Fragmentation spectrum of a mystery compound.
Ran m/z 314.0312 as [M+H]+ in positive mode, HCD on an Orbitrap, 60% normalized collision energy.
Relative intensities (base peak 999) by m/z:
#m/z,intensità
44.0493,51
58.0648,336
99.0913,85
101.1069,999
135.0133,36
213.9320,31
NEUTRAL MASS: 313.0248
PRECURSOR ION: C12H17BrN3S+
FRAGMENTS: 135.0133 C7H5NS+; 101.1069 C5H13N2+; 99.0913 C5H11N2+; 58.0648 C3H8N+; 44.0493 C2H6N+
FORMULA: C12H16BrN3S
RDBE: 6
GROUPS: tertiary amine; aniline nitrogen; benzene ring; piperazine; aryl bromide
NAME: N-(4-bromophenyl)-4-methylpiperazine-1-carbothioamide
SMILES: c1cc(NC(=S)N2CCN(C)CC2)ccc1Br
